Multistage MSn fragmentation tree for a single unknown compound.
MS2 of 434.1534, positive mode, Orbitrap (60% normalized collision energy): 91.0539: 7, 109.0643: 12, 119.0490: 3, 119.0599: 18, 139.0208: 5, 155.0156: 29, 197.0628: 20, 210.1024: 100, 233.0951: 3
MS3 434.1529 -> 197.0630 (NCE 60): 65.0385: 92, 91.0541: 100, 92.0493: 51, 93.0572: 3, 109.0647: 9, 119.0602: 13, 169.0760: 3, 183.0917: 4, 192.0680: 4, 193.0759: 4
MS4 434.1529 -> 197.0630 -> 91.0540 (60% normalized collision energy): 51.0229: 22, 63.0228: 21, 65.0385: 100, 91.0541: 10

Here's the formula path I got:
C24H24N3O3S+ -(C14H11N3O)-> C10H13O2S+ -(C3H6O2S)-> C7H7+
How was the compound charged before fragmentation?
[M+H]+
Q: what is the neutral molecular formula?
C24H23N3O3S
Tentative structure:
Cc1ccc(S(=O)(=O)CCCC(=O)Nc2ccccc2-c2nc3ccccc3[nH]2)cc1
